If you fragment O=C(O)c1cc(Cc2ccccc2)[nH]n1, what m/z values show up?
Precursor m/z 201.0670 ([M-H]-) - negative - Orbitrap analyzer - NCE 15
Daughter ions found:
40.0192 3
65.0145 17 C3HN2-
116.0507 36
157.0770 100 C10H9N2-
201.0668 18 C11H9N2O2-
